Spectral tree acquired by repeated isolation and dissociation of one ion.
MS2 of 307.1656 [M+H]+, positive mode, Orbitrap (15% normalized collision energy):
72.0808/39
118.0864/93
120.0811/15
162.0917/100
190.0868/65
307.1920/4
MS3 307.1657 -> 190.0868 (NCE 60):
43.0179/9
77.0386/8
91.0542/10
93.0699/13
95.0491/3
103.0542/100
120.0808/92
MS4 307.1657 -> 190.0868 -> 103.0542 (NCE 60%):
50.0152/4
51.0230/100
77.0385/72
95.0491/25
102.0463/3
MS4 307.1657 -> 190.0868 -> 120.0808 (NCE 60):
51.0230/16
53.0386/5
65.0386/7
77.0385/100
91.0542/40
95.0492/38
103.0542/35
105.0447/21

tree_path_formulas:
C16H23N2O4+ -(C5H11NO2)-> C11H12NO2+ -(C3H5NO2)-> C8H7+
C16H23N2O4+ -(C5H11NO2)-> C11H12NO2+ -(C3H2O2)-> C8H10N+
Q: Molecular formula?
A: C16H22N2O4
Q: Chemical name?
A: acetyl-phenylalanylvaline
Q: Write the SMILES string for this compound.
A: CC(=O)NC(Cc1ccccc1)C(=O)NC(C(=O)O)C(C)C
